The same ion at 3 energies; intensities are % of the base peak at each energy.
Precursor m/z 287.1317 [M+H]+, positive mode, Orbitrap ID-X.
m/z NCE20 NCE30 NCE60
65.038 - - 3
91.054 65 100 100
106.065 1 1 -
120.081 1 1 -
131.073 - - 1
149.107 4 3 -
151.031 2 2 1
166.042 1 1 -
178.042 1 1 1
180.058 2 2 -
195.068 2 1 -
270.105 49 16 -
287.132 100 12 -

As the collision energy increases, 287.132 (C17H20ClN2+) gives way to 91.054 (C7H7+) as the dominant ion.
Which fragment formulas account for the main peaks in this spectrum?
270.105 C17H17ClN+; 91.054 C7H7+
Anyone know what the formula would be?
C17H19ClN2
Which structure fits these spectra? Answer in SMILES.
NC1CN(Cc2ccccc2)CC1c1ccc(Cl)cc1
